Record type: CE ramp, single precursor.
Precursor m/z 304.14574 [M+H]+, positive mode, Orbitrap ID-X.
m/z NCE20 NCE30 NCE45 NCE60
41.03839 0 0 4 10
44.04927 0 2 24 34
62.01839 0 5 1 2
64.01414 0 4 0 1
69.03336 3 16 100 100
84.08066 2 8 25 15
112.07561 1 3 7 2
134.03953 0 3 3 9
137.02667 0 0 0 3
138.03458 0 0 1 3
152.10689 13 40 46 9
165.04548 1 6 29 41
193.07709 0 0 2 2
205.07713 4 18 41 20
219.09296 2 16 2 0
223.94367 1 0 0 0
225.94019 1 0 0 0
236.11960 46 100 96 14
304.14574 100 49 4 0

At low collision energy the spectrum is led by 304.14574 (C16H19FN3O2+); at high energy, 69.03336 (C4H5O+) takes over.
Question: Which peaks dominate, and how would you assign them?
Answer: 236.11960 C12H15FN3O+; 219.09296 C12H12FN2O+; 205.07713 C11H10FN2O+; 165.04548 C8H6FN2O+; 152.10689 C9H14NO+; 84.08066 C5H10N+; 69.03336 C4H5O+; 44.04927 C2H6N+
Question: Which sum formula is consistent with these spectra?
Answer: C16H18FN3O2
Question: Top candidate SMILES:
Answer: CN(CC1CN(c2nc3ccc(F)cc3o2)C1)C(=O)C1CC1
